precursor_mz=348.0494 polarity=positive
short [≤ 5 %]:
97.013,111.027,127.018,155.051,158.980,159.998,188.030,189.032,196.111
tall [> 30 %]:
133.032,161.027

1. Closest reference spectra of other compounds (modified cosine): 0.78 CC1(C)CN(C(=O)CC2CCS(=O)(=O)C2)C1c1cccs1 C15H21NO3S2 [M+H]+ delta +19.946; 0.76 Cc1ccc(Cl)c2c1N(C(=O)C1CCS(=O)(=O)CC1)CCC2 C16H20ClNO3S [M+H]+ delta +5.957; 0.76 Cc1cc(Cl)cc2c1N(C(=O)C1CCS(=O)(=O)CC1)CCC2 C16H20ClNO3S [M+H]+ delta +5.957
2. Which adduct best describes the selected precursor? [M+H]+
3. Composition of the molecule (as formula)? C14H18ClNO3S2
4. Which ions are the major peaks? 188.030 C8H11ClNS+; 161.027 C6H9O3S+; 133.032 C5H9O2S+
5. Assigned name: N-[5-chloro-2-(ethylsulfanyl)phenyl]-2-(1,1-dioxo-1lambda6-thiolan-3-yl)acetamide
6. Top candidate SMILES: CCSc1ccc(Cl)cc1NC(=O)CC1CCS(=O)(=O)C1
7. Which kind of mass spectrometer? Bruker timsTOF Pro 2
8. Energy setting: 40 eV
9. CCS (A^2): 180.3
